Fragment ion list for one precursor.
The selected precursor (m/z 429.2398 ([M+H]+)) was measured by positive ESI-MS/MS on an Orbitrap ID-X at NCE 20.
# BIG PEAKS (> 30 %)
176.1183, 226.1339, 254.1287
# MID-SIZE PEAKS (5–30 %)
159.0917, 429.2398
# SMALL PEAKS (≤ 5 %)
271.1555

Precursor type [M+H]+; M(neutral) = 429.2398 - 1.0073 = 428.2325 Da.
Within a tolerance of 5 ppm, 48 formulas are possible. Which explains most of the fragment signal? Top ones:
C25H28N6O +0.1 ppm, 100%
C22H29FN6O2 -2.5 ppm, 100%
C20H28F4N6 +3.2 ppm, 100%
Equally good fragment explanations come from C25H28N6O and C20H28F4N6. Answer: C25H28N6O, with +0.1 ppm error and RDBE 15.
Fragment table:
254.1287 C15H16N3O+, loss of C10H13N3
226.1339 C14H16N3+, loss of C11H13N3O
176.1183 C10H14N3+, loss of C15H15N3O
159.0917 C10H11N2+, loss of C15H18N4O
What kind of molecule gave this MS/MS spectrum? Organic acids and derivatives > Carboxylic acids and derivatives > Amino acids, peptides, and analogues
Confirmed: Cc1cc(C)nc(NC(Cc2ccccc2)C(=O)NCCc2nc3ccccc3n2C)n1 (C25H28N6O).
